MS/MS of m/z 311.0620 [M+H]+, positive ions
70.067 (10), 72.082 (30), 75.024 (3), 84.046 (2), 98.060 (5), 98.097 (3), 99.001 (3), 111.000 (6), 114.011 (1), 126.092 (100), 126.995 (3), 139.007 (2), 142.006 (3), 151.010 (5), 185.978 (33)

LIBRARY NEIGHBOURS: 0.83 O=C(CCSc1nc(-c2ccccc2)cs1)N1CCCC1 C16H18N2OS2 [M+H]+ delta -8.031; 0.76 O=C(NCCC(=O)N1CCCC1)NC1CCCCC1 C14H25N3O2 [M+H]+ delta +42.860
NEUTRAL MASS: 310.0543
FORMULA: C14H15ClN2O2S
PRECURSOR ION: C14H16ClN2O2S+
SMILES: O=C(CCSc1nc2cc(Cl)ccc2o1)N1CCCC1
INSTRUMENT: Bruker timsTOF Pro 2
COLLISION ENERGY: 60 eV
CCS: 171.3
